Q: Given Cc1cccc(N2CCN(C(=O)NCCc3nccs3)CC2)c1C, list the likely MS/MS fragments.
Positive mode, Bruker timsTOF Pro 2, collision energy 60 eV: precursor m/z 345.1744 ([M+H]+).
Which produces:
strong (>30%): 112.022
medium (5-30%): 99.014 105.070 131.073 132.081 133.089 146.097 148.113 155.028
weak (<5%): 117.058 118.066 130.065 144.081 191.155
